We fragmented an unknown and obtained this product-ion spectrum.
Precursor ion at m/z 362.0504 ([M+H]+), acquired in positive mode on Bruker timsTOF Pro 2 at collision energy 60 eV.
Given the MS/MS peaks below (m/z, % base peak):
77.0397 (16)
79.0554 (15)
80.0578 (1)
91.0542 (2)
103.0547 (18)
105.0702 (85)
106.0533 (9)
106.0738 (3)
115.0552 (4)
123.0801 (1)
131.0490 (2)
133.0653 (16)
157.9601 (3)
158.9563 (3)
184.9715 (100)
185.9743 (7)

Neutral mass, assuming [M+H]+: 362.0504 - 1.0073 = 361.0431 Da.
Elemental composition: C16H16BrN3O2, +1.5 ppm, RDBE 10.
Fragment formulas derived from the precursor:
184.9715 C6H6BrN2+, loss of C10H11NO2
133.0653 C9H9O+, loss of C7H8BrN3O
105.0702 C8H9+, loss of C8H8BrN3O2
103.0547 C8H7+, loss of C8H10BrN3O2
77.0397 C6H5+, loss of C10H12BrN3O2; phenyl
Bond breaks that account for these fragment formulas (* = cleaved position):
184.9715 *C(C)c1ncc(Br)cn1
133.0653 *C1COc2ccccc2C1
77.0397 *c1ccccc1*
Identified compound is N-[1-(5-bromopyrimidin-2-yl)ethyl]-3,4-dihydro-2H-1-benzopyran-3-carboxamide; C16H16BrN3O2; CC(NC(=O)C1COc2ccccc2C1)c1ncc(Br)cn1
